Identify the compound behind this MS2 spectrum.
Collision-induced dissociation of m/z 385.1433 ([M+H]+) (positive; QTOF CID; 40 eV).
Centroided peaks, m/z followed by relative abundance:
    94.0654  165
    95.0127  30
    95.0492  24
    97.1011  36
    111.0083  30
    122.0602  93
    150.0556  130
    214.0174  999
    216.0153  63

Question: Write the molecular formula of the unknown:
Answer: C17H24N2O6S
Question: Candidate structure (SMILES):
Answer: O=C(COC(=O)c1ccc(S(=O)(=O)NC2CC2)o1)NC1CCCCCC1
